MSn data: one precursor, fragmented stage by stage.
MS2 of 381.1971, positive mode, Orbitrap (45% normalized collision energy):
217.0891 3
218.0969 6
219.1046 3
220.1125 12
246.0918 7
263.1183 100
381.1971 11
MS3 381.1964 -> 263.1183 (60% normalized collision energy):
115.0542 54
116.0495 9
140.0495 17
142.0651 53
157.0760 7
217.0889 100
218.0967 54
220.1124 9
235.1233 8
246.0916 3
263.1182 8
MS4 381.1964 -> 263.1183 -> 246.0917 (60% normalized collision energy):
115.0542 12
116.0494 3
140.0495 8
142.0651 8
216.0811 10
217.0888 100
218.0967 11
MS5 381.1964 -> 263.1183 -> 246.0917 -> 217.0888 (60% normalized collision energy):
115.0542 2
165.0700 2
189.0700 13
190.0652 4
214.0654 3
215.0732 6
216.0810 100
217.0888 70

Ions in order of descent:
C26H25N2O+ -(C9H10)-> C17H15N2O+ -(H3N)-> C17H12NO+ -(CHO)-> C16H11N+
1. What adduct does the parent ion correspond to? [M+H]+
2. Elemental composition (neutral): C26H24N2O
3. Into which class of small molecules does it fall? Organoheterocyclic compounds > Quinolines and derivatives > Phenylquinolines
4. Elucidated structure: CCC(NC(=O)c1c(C)c(-c2ccccc2)nc2ccccc12)c1ccccc1
